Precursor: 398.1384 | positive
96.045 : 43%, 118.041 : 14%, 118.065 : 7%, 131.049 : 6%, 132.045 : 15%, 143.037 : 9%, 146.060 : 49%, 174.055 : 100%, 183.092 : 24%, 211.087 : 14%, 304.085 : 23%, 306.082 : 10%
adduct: [M+H]+
candidate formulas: C13H25ClF4N3O2P (+0.6 ppm), C20H20ClN5O2 (+1.4 ppm), C16H18F3N7S (+3.7 ppm), C13H22F2N5O5P (-3.9 ppm), C9H23F3N7O3PS (+9.7 ppm); 138 CHNOPSFCl formulas within 10 ppm
formula: C20H20ClN5O2
fragments: 304.085 C15H15ClN3O2+, 211.087 C13H11N2O+, 183.092 C12H11N2+, 174.055 C10H8NO2+, 146.060 C9H8NO+, 143.037 C6H8ClN2+, 132.045 C8H6NO+, 118.065 C8H8N+
smiles: Cc1nn(CC(=O)NCc2ccc(C(=O)Nc3ccncc3)cc2)c(C)c1Cl
instrument: Bruker timsTOF Pro 2
collision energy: 40 eV
ccs: 197.6
